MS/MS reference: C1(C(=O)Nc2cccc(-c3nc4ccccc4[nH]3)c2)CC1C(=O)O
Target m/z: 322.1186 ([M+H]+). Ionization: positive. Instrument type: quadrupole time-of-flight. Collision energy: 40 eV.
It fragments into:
193.0767 21 C13H9N2+
209.0955 20
210.1032 54 C13H12N3+
211.0966 14
236.0825 65 C14H10N3O+
248.1190 18 C16H14N3+
250.0981 14 C15H12N3O+
262.0978 10 C16H12N3O+
276.1137 100 C17H14N3O+
278.1295 11 C17H16N3O+
304.1089 14 C18H14N3O2+
Collision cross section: 179.5
